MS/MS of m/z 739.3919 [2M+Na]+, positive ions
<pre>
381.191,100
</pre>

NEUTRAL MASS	358.2005
FORMULA	C19H26N4O3
PRECURSOR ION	C38H52N8NaO6+
FRAGMENTS	381.191 C19H26N4NaO3+
INSTRUMENT	Bruker timsTOF Pro 2
COLLISION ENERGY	20/40/60 eV combined
CCS	267.7
